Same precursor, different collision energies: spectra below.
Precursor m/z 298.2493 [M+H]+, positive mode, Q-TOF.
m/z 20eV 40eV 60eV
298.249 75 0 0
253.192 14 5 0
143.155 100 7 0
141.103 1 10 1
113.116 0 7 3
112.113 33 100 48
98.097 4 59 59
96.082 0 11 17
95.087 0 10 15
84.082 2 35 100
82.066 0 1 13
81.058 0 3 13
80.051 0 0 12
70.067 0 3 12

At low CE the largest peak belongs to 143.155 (C8H19N2+); by high CE, 84.082 (C5H10N+) is largest.
- Main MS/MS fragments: 253.192 C14H25N2O2+, 143.155 C8H19N2+, 141.103 C7H13N2O+, 112.113 C7H14N+, 98.097 C6H12N+, 96.082 C6H10N+, 95.087 C7H11+, 84.082 C5H10N+
- Deduce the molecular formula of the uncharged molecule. C16H31N3O2
- 2D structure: CN(CC1(N(C)C)CCC1)C(=O)NC1CCCC1CCO
